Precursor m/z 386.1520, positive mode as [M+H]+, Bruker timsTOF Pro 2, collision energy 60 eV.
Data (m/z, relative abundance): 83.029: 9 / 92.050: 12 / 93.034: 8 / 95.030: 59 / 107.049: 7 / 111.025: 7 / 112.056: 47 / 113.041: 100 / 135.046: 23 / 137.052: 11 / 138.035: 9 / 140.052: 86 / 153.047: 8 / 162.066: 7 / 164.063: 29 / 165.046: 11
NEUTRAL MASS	385.1438
PRECURSOR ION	C20H21FN3O4+
FRAGMENTS	164.063 C8H7FN3+; 140.052 C7H7FNO+; 138.035 C7H5FNO+; 113.041 C6H6FO+; 112.056 C6H7FN+; 95.030 C6H4F+; 93.034 C6H5O+; 83.029 C5H4F+
FORMULA	C20H20FN3O4
RDBE	12
GROUPS	aniline nitrogen, benzene ring, aryl fluoride
SMILES	c1c(F)ccc(OC(C)C)c1NCc1noc(C2COc3ccccc3O2)n1
